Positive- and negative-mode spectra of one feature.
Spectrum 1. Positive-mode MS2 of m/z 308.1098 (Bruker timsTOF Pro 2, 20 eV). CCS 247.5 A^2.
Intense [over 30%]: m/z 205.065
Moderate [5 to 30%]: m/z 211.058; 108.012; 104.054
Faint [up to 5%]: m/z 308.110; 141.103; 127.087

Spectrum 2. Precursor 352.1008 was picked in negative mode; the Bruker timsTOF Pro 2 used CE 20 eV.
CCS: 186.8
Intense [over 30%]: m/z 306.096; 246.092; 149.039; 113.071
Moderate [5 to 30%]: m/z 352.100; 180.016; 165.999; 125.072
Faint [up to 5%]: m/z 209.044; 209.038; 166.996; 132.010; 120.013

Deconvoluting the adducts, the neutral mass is 307.1025 from 308.1098 as [M+H]+; 307.1026 from 352.1008 as [M+HCOO]-.
formula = C11H21N3O3S2
fragments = from the [M+H]+ precursor, 211.058 C6H15N2O2S2+; 205.065 C7H13N2O3S+; 141.103 C7H13N2O+; 108.012 C2H6NO2S+; 104.054 C4H10NS+
smiles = C=C(C)CNC(=O)NCCS(=O)(=O)N1CCSCC1
